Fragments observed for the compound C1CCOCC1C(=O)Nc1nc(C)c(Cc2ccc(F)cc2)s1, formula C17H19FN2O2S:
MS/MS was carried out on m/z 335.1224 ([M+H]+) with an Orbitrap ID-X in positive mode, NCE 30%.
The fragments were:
S [30-100%]: 223.070 [C11H12FN2S+]
M [5-30%]: 335.123 [C17H20FN2O2S+], 235.071 [C12H12FN2S+], 85.065 [C5H9O+]
W [0-5%]: 249.050 [C12H10FN2OS+], 113.060 [C6H9O2+], 67.054 [C5H7+]
